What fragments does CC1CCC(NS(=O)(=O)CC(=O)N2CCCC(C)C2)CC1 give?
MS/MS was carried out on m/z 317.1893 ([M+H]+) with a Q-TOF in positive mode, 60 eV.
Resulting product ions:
S (over 30%) | 112.113; 98.097; 126.092
M (5 to 30%) | 84.081; 83.086; 69.070; 70.065; 81.070; 100.113
W (up to 5%) | 82.065; 140.108; 83.073
Collision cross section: 178.7
